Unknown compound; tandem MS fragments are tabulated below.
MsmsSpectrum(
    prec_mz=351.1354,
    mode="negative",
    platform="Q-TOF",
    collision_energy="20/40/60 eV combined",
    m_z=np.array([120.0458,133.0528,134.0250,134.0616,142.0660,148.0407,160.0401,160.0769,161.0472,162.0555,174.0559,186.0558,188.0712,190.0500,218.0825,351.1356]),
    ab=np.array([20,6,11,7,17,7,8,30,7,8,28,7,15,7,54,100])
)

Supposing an [M-H]- ion, M works out to 351.1354 + 1.0073 = 352.1427 Da.
76 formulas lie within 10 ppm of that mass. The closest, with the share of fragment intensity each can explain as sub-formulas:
C13H20N8O2S -0.9 ppm, 100%
C20H20N2O4 +1.0 ppm, 100%
C17H21FN2O5 -2.2 ppm, 100%
Rather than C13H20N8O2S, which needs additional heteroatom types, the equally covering C20H20N2O4 is selected (+1.0 ppm, RDBE 12).
Product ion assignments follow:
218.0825 C12H12NO3-, loss of C8H7NO
174.0559 C10H8NO2-, loss of C10H11NO2
160.0769 C10H10NO-, loss of C10H9NO3
142.0660 C10H8N-, loss of C10H11NO4
120.0458 C7H6NO-, loss of C13H13NO3
Possible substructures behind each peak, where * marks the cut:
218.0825 *CC(*)C(=O)Nc1ccc2c(c1)OCCCO2
160.0769 *C1CCN1C(=O)c1ccccc1
120.0458 *N(*)C(=O)c1ccccc1
These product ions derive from O=C(Nc1ccc2c(c1)OCCCO2)C1CCN1C(=O)c1ccccc1, molecular formula C20H20N2O4.
